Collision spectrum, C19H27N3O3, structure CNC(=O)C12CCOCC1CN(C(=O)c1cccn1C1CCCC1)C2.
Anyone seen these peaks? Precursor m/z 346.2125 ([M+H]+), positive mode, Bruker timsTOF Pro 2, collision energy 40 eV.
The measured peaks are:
94.029 82 C5H4NO+
126.092 6 C7H12NO+
162.092 100 C10H12NO+
CCS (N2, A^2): 181.8
